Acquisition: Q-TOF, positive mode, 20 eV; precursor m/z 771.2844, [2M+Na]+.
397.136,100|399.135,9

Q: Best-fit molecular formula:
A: C20H23FN2O2S
Q: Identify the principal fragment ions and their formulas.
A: 397.136 C20H23FN2NaO2S+
